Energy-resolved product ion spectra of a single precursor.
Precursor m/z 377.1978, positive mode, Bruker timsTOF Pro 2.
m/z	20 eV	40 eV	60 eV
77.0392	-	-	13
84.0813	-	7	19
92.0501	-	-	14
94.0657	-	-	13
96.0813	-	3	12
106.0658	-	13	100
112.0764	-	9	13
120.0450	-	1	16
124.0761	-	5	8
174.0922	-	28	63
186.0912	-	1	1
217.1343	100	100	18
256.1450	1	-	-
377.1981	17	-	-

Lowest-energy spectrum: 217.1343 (C13H17N2O+) on top. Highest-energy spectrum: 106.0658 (C7H8N+) on top.
1. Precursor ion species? [M+H]+
2. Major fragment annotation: 217.1343 C13H17N2O+; 174.0922 C11H12NO+; 120.0450 C7H6NO+; 112.0764 C6H10NO+; 106.0658 C7H8N+; 96.0813 C6H10N+; 94.0657 C6H8N+; 92.0501 C6H6N+
3. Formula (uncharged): C22H24N4O2
4. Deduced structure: Cc1ccccc1-c1noc(CN2CCCC(C(=O)Nc3ccccc3)C2)n1
